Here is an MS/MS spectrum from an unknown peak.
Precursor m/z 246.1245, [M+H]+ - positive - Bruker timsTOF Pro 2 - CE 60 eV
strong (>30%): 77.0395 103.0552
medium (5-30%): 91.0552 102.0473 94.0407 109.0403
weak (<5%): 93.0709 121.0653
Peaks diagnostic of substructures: 91.0552 = benzyl/tropylium, 77.0395 = phenyl. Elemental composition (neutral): C13H15N3O2. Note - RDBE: 8. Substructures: phenol, methoxy, aniline nitrogen, benzene ring, pyrimidine. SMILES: COc1ccnc(NCCc2ccccc2O)n1.
